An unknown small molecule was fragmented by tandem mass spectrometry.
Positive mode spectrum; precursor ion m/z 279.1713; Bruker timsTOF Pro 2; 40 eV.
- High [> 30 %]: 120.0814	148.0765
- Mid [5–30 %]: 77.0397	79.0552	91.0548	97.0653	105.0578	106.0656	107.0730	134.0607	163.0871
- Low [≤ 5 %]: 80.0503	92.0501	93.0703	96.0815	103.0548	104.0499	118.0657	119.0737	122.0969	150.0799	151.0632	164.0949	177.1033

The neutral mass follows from [M+H]+ as 279.1713 - 1.0073 = 278.1640 Da.
14 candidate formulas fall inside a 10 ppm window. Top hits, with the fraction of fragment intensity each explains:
C15H22N2O3 +3.5 ppm, 92%
C13H19FN6 -5.4 ppm, 54%
C8H19FN8O2 +9.1 ppm, 40%
Assigning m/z 148.0765 as C9H10NO+ works for C15H22N2O3; the same peak has no subformula in C13H19FN6.
Formula C15H22N2O3 matches the most product ion signal (+3.5 ppm, 6 rings plus double bonds).
Identify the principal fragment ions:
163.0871 C9H11N2O+, loss of C6H12O2
148.0765 C9H10NO+, loss of C6H13NO2
134.0607 C8H8NO+, loss of C7H15NO2
120.0814 C8H10N+, loss of C7H13NO3
106.0656 C7H8N+, loss of C8H15NO3
105.0578 C7H7N+, loss of C8H16NO3
97.0653 C6H9O+, loss of C9H14N2O2
Substructure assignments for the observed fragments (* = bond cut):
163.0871 *NC(=O)c1cccc(N(C)C)c1
148.0765 *C(=O)c1cccc(N(C)C)c1
120.0814 *c1cccc(N(C)C)c1
97.0653 *CC1(*)CCOC1C
Confirmed: CC1OCCC1(O)CNC(=O)c1cccc(N(C)C)c1 (C15H22N2O3).
